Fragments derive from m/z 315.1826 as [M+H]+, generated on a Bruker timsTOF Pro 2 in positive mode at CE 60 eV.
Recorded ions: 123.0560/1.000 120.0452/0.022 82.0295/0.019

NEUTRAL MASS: 314.1743
FORMULA: C17H22N4O2
FRAGMENTS: 123.0560 C6H7N2O+
GROUPS: amide, benzene ring, pyrazole
SMILES: c1cc(NC(=O)c2cnn(C)c2C)ccc1C(=O)N(CC)CC
